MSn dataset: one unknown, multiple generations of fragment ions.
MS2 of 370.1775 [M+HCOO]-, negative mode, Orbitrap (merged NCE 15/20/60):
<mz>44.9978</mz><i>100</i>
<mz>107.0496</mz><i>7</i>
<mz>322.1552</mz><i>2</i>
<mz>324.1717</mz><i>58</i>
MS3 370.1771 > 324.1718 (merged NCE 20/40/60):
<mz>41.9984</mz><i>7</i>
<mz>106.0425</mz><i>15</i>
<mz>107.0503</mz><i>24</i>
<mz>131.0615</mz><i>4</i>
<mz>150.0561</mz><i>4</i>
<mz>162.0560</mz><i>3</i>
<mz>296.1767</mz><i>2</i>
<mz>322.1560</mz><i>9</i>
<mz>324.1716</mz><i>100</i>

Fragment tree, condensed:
C20H24N3O4- -(CH2O2)-> C19H22N3O2-
What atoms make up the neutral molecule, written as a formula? C19H23N3O2. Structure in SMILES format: c1nc2c(n1C)CCC1C2CCCN1C(=O)c1cc(O)ccc1C.
